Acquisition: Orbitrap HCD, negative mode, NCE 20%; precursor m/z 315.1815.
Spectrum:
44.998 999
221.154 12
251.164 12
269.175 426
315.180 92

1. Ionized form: [M+HCOO]-
2. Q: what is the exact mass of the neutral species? 270.1831
3. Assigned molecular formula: C15H26O4
4. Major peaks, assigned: 269.175 C15H25O4-
5. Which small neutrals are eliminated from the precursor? CH2O2 (formic acid from the adduct) to 269.175
6. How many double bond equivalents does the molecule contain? 3
7. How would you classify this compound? Alcohols and polyols
8. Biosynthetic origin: Terpenoids; Sesquiterpenoids; Drimane sesquiterpenoids
9. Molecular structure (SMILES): C1CC(C)(C)C2C(O)C=C(CO)C(O)(CO)C2(C)C1
10. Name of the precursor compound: 12-Hydroxy-6-epi-albrassitriol
11. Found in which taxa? Aspergillus ustus
